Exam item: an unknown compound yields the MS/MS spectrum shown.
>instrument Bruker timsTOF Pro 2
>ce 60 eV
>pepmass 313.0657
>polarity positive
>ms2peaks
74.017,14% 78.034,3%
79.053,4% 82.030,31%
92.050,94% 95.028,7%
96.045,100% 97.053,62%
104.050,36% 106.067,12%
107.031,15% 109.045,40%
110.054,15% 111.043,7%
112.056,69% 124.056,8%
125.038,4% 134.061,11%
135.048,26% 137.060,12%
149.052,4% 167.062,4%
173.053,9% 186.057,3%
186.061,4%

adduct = [M+H]+
formula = C13H13FN2O4S
smiles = Cc1cc(CS(=O)(=O)CC(=O)Nc2ccccc2F)no1
name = N-(2-fluorophenyl)-2-[(5-methyl-1,2-oxazol-3-yl)methanesulfonyl]acetamide
